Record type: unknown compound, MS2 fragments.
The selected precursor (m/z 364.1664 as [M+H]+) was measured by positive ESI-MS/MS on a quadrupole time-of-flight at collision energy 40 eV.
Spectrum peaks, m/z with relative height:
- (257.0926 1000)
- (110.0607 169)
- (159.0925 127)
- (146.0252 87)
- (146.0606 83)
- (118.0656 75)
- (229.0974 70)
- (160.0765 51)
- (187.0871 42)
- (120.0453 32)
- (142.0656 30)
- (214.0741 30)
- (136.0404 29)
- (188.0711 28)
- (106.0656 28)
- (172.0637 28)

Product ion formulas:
257.0926 C14H13N2O3+, 146.0252 C8H4NO2+, 110.0607 C6H8NO+
Composition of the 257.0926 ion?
C14H13N2O3+
What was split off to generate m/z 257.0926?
C7H9N
Based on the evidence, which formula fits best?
C21H21N3O3
Known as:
3-[2-(3,5-dimethyl-1,2-oxazol-4-yl)acetamido]-N-(3-methylphenyl)benzamide
Compound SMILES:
Cc1cccc(NC(=O)c2cccc(NC(=O)Cc3c(C)noc3C)c2)c1
